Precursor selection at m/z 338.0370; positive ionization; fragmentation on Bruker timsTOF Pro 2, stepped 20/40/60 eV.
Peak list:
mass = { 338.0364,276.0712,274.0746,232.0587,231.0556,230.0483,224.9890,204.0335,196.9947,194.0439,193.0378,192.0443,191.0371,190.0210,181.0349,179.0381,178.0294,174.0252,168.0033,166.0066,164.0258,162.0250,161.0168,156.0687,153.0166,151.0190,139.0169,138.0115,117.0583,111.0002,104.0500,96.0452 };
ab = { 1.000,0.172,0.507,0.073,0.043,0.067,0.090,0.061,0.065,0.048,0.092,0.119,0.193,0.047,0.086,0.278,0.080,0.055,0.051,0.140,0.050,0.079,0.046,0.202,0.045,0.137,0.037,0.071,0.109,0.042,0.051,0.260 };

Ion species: [M+H]+
Monoisotopic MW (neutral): 337.0288
Which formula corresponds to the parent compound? C14H12ClN3O3S
What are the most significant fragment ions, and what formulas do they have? 179.0381 C9H8ClN2+, 166.0066 C6H4N3OS+, 96.0452 C5H6NO+
Proposed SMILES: Cc1cc(CS(=O)(=O)c2nccn2-c2cccc(Cl)c2)no1
Which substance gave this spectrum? 3-({[1-(3-chlorophenyl)-1H-imidazol-2-yl]sulfonyl}methyl)-5-methyl-1,2-oxazole
